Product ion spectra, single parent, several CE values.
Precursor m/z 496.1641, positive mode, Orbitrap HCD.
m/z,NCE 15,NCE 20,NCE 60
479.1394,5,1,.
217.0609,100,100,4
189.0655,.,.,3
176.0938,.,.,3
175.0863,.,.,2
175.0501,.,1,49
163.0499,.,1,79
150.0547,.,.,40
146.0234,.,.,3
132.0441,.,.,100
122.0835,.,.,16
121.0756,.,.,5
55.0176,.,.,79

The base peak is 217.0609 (C11H9N2O3+) when the collision energy is low and 132.0441 (C8H6NO+) when it is high.
Which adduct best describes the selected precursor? [M+NH4]+
Which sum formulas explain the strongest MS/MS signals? 217.0609 C11H9N2O3+; 175.0501 C9H7N2O2+; 163.0499 C8H7N2O2+; 132.0441 C8H6NO+; 122.0835 C7H10N2+; 55.0176 C3H3O+
Suggest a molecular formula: C24H22N4O5S
Structure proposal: Cc1ccc(NC(=O)CCn2c(=O)[nH]c(=O)c3ccccc32)cc1NS(=O)(=O)c1ccccc1
